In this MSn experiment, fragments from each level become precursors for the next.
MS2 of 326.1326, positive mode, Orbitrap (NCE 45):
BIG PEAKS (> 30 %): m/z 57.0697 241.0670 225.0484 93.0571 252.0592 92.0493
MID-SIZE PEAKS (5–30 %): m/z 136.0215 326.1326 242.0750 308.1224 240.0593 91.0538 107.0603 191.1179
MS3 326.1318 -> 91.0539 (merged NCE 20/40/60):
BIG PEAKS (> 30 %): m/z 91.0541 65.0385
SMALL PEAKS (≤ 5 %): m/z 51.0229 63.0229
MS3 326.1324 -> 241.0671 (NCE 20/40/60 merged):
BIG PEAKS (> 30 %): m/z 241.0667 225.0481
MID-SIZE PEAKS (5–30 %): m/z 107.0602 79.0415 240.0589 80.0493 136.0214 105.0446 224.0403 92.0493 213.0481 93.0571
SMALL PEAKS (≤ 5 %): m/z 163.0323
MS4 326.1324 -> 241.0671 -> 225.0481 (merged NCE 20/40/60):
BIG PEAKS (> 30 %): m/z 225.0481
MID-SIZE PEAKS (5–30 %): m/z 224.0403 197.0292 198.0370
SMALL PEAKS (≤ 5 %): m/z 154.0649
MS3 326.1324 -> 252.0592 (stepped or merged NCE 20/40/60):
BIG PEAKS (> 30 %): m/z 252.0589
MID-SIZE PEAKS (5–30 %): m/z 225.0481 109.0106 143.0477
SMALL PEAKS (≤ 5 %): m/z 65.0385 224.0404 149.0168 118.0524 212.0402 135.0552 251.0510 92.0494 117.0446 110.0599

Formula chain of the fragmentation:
C18H20N3OS+ -(C4H10O)-> C14H10N3S+
{"adduct": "[M+H]+", "formula": "C18H19N3OS", "smiles": "CC(C)(C)C(=O)N(Cc1ccccn1)c1nc2ccccc2s1"}
